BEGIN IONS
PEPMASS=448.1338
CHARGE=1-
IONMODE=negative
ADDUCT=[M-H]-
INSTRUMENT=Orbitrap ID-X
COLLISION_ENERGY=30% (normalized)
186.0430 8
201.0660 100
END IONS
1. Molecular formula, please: C24H23N3O4S
2. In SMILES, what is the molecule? c1cc(-c2ccccc2)ccc1C(=O)Nc1sc2c(c1C(=O)NC)CCN(C(=O)OC)C2
